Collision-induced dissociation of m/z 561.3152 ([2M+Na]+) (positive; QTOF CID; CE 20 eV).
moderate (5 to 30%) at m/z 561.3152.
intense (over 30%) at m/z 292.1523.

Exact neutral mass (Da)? 269.1627. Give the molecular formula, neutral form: C14H23NO4. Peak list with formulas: 292.1523 C14H23NNaO4+.
